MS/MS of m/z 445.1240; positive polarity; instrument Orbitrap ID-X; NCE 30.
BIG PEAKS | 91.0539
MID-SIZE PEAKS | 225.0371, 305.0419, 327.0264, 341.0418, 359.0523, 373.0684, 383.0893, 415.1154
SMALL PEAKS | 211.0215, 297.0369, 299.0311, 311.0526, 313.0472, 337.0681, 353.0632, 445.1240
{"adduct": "[M+H]+", "formula": "C22H24N2O4S2", "smiles": "CCC1(C)Cc2c(sc3nc(SCC(=O)OC)n(Cc4ccccc4)c(=O)c23)CO1"}
